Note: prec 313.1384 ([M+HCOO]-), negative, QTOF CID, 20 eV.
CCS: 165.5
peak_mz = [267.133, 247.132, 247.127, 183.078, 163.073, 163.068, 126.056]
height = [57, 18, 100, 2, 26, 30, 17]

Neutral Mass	268.1399
Precursor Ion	C12H20F3N2O4-
Fragments	267.133 C11H18F3N2O2-; 247.127 C11H17F2N2O2-; 163.068 C6H9F2N2O-; 126.056 C6H8NO2-
Neutral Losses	CH2O2 (formic acid from the adduct) to 267.133
Formula	C11H19F3N2O2
Rdbe	2
Groups	alcohol, urea, trifluoromethyl
Smiles	CC(C)C(NC(=O)NC1CC(C)(O)C1)C(F)(F)F
